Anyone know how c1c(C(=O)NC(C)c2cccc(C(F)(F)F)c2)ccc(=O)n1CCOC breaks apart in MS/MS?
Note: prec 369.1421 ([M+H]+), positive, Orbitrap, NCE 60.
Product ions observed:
m/z          rel. int.
=========================
59.049       6
78.033       8
94.028       5
96.044       4
120.044      11
121.052      4
122.023      48
122.060      7
133.044      16
138.055      33
139.050      6
150.055      10
153.051      14
165.066      100
166.050      9
173.057      5
